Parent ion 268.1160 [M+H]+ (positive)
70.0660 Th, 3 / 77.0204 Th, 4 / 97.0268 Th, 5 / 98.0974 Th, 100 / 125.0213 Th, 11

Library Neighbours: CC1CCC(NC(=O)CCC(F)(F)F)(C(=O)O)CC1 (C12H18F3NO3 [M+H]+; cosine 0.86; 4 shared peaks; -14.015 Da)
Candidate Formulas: C11H16F3NO3 (+1.9 ppm), C9H13N7O3 (+2.8 ppm), C8H18ClN5O3 (-4.1 ppm); 14 CHNOPSFCl formulas within 10 ppm
Formula: C11H16F3NO3
Precursor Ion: C11H17F3NO3+
Groups: carboxylic acid, amide, piperidine, trifluoromethyl
Smiles: CC1(C(=O)O)CCCN(C(=O)CCC(F)(F)F)C1
Instrument: Bruker timsTOF Pro 2
Collision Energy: 40 eV
Ccs: 148.0
